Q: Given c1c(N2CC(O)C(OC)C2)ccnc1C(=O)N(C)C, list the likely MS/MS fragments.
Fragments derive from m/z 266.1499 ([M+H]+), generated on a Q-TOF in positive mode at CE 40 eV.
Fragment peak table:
+++ [above 30% of base peak] at m/z 193.0979 [C10H13N2O2+].
++ [5-30%] at m/z 107.0608 [C6H7N2+]	133.0765 [C8H9N2+]	135.0555 [C7H7N2O+]	160.0635 [C9H8N2O+]	211.1084.
+ [below 5%] at m/z 80.0504 [C5H6N+]	105.0453 [C6H5N2+]	106.0659	119.0611 [C7H7N2+]	132.0690 [C8H8N2+]	143.0612 [C9H7N2+]	149.0717 [C8H9N2O+]	161.0715 [C9H9N2O+]	167.0822.
